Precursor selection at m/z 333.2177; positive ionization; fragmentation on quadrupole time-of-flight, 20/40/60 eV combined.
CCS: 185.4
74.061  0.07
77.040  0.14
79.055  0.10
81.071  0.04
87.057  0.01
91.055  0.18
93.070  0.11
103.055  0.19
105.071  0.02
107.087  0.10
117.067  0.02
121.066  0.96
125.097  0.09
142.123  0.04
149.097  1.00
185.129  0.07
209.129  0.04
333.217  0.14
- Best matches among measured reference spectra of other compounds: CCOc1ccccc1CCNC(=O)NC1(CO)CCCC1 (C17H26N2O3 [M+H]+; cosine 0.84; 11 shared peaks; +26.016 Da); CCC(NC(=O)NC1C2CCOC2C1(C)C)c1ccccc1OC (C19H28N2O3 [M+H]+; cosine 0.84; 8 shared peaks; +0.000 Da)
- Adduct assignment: [M+H]+
- Candidate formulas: C19H28N2O3 (+1.3 ppm), C17H30F2N2S (+1.9 ppm), C9H26F2N8O3 (+2.5 ppm), C15H24N8O (+9.4 ppm); 18 CHNOPSFCl formulas within 10 ppm
- Predicted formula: C19H28N2O3
- Structural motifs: urea, benzene ring
- Structure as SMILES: CCOc1ccc(C(C)NC(=O)NC2CCOC(C3CC3)C2)cc1
